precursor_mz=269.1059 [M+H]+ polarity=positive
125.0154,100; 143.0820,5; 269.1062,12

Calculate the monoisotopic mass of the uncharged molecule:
268.0979
Formulas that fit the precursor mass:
C13H17ClN2O2 (+2.9 ppm), C8H17FN4O3S (-7.1 ppm), C6H14ClFN8O (+8.6 ppm), C16H13FN2O (-9.6 ppm); 24 CHNOPSFCl formulas within 10 ppm
Determine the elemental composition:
C13H17ClN2O2
Substructure-indicative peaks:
125.0154 = chlorobenzyl
SMILES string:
O=C(COCc1ccccc1Cl)N1CCNCC1
Instrument:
Bruker timsTOF Pro 2
Collision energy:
20 eV
CCS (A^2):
158.1
